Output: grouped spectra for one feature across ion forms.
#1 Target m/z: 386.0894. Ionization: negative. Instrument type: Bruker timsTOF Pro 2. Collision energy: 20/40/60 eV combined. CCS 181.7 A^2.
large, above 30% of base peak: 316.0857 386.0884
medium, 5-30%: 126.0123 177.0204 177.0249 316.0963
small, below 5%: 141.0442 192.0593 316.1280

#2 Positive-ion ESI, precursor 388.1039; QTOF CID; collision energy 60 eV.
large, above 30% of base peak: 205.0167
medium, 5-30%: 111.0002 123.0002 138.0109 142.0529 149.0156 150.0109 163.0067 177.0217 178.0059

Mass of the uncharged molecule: 387.0967 from 386.0894 as [M-H]-, 387.0966 from 388.1039 as [M+H]+.
Question: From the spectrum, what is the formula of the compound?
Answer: C17H17ClF3N3O2
Question: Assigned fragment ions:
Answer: from the [M+H]+ precursor, 205.0167 C10H6ClN2O+; 177.0217 C9H6ClN2+
Question: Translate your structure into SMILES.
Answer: O=C(c1cnn(-c2cccc(Cl)c2)c1)N1CCCC(O)(C(F)(F)F)CC1
